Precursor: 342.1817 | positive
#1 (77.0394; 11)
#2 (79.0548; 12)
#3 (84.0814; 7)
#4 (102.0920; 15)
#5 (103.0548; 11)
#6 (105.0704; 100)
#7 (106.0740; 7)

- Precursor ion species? [M+H]+
- Which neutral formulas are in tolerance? C19H23N3O3 (+1.4 ppm), C17H25F2N3S (+2.0 ppm), C9H24FN9O2S (-3.9 ppm); 43 CHNOPSFCl formulas within 10 ppm
- Which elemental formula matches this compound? C19H23N3O3
- What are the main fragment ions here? 105.0704 C8H9+; 103.0548 C8H7+; 102.0920 C5H12NO+; 84.0814 C5H10N+; 79.0548 C6H7+; 77.0394 C6H5+
- Is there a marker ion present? 77.0394 = phenyl
- Molecular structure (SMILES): Cc1ccc(Cn2cccc(NC(=O)N3CCCC3CO)c2=O)cc1
- MS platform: Bruker timsTOF Pro 2
- CE: 60 eV
- Collision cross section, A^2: 185.4
